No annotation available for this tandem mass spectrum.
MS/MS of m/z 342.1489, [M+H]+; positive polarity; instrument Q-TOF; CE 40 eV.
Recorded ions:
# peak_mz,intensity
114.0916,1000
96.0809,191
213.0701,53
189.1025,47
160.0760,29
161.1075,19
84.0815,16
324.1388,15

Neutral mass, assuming [M+H]+: 342.1489 - 1.0073 = 341.1416 Da.
Accurate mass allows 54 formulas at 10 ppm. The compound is C15H23N3O4S (+2.0 ppm, 6 rings plus double bonds).
Identify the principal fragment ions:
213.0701 C9H13N2O2S+, loss of C6H11NO2
189.1025 C11H13N2O+, loss of C4H11NO3S
114.0916 C6H12NO+, loss of C9H12N2O3S
96.0809 C6H10N+, loss of C9H14N2O4S
Bond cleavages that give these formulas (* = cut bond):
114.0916 *CN1CCC(O)CC1
96.0809 *CN1CCC(*)CC1
Conclusion: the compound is Cc1cc(S(N)(=O)=O)cc(NC(=O)CN2CCC(O)CC2)c1C, formula C15H23N3O4S.
